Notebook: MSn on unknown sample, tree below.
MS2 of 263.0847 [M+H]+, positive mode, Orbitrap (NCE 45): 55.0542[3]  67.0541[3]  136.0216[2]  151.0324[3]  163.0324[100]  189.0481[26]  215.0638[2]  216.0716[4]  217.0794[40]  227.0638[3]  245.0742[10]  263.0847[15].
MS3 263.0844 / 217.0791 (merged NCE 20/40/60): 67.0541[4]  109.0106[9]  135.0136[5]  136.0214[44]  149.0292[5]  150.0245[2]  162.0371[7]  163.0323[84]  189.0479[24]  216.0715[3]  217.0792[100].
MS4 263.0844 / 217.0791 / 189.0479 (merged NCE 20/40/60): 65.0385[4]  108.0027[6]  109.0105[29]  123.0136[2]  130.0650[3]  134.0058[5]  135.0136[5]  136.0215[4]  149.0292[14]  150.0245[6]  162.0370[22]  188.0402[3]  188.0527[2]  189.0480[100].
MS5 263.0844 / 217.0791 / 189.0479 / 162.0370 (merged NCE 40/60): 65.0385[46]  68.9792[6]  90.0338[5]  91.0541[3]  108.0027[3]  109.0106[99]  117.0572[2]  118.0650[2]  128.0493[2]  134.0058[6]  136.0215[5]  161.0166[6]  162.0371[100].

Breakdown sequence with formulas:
C13H15N2O2S+, minus CH2O2 gives C12H13N2S+, minus C2H4 gives C10H9N2S+, minus CHN gives C9H8NS+
FORMULA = C13H14N2O2S
SMILES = O=C(O)C1CCN(c2nc3ccccc3s2)CC1
